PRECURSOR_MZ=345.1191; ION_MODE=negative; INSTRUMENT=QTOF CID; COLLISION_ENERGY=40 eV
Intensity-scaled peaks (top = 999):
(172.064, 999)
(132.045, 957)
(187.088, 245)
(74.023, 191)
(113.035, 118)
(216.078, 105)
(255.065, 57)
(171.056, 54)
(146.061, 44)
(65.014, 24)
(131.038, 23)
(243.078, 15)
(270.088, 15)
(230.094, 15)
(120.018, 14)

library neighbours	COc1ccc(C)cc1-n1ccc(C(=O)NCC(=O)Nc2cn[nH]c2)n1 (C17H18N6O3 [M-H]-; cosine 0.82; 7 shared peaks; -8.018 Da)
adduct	[M-H]-
candidate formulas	C16H26O4S2 (-2.5 ppm), C12H23FO10 (-3.3 ppm), C16H18N4O5 (-3.9 ppm); 76 CHNOPSFCl formulas within 10 ppm
formula	C16H18N4O5
fragments	216.078 C11H10N3O2-; 187.088 C11H11N2O-; 172.064 C10H8N2O-; 113.035 C4H5N2O2-; 74.023 C2H4NO2-
diagnostic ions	74.023 = glycinate
smiles	n1c(C(=O)NCC(=O)NCC(=O)O)ccn1-c1cc(C)ccc1OC
name	2-(2-{[1-(2-methoxy-5-methylphenyl)-1H-pyrazol-3-yl]formamido}acetamido)acetic acid
